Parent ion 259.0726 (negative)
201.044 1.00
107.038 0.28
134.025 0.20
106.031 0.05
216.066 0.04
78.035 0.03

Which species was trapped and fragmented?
[M-H]-
Candidate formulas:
C13H12N2O4 (+0.7 ppm), C9H19F2O2PS (-4.9 ppm), C11H17FN2S2 (-7.1 ppm); 27 CHNOPSFCl formulas within 10 ppm
Give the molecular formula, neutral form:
C13H12N2O4
Molecular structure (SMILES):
NC(=O)COc1ccc(NC(=O)c2ccoc2)cc1
Identify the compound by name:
N-[4-(carbamoylmethoxy)phenyl]furan-3-carboxamide
Which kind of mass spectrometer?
Bruker timsTOF Pro 2
Energy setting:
stepped 20/40/60 eV
CCS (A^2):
162.4
